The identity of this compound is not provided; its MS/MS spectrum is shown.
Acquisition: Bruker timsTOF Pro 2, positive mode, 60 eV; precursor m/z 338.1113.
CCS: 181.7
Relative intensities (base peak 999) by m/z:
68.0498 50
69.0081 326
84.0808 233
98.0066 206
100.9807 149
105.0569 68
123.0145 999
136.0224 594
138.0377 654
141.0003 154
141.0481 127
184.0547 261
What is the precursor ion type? [M+H]+. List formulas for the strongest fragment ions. 184.0547 C7H10N3OS+; 138.0377 C7H8NS+; 136.0224 C7H6NS+; 123.0145 C6H5NS+; 98.0066 C4H4NS+. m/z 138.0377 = C7H8NS+. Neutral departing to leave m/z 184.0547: C7H10N2S. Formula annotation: C14H19N5OS2. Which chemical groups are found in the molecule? urea; thiazole. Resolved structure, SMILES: CCCCc1nnc(NC(=O)NC(c2nccs2)C2CC2)s1.
